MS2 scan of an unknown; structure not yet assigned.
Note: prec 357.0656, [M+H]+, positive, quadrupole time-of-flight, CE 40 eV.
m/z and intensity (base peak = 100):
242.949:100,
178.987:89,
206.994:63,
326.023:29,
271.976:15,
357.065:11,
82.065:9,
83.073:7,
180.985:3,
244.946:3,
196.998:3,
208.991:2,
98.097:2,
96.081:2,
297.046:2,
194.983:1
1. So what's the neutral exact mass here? 356.0573
2. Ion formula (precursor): C13H17ClF3N2O2S+
3. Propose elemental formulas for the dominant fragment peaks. 326.023 C12H12ClF3NO2S+, 271.976 C8H6ClF3NO2S+, 242.949 C7H3ClF3O2S+, 178.987 C7H3ClF3+, 83.073 C5H9N+, 82.065 C5H8N+
4. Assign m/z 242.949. C7H3ClF3O2S+
5. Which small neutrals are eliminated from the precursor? CH5N (methylamine) to 326.023
6. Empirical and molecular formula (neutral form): C13H16ClF3N2O2S
7. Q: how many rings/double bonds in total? 5
8. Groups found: secondary amine, sulfonamide, benzene ring, pyrrolidine, trifluoromethyl, aryl chloride
9. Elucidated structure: N1(S(=O)(=O)c2ccc(Cl)c(C(F)(F)F)c2)CCC(CNC)C1
